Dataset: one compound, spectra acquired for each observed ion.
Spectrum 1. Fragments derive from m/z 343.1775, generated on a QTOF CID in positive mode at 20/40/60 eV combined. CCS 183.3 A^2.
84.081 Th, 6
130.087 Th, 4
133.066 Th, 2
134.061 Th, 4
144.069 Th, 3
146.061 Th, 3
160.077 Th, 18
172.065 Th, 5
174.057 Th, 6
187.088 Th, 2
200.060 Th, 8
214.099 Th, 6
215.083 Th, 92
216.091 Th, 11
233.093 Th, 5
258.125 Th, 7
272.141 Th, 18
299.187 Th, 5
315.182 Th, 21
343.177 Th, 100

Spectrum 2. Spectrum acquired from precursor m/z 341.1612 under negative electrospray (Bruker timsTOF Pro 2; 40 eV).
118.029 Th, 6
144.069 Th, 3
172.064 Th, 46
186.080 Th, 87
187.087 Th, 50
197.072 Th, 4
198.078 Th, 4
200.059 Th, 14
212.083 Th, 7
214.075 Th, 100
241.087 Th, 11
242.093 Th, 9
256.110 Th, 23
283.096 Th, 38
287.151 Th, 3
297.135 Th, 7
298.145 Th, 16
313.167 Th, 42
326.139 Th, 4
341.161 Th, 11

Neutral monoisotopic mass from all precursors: 342.1702 from 343.1775 as [M+H]+, 342.1685 from 341.1612 as [M-H]-.
{"formula": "C18H22N4O3", "fragments": "from the [M-H]- precursor, 313.167 C17H21N4O2-; 214.075 C12H10N2O2-; 187.087 C11H11N2O-; 186.080 C11H10N2O-; 172.064 C10H8N2O-", "smiles": "C1CNC(=O)C(C)N(C(=O)c2nc(-c3cccc(OC)c3)[nH]c2C)C1"}
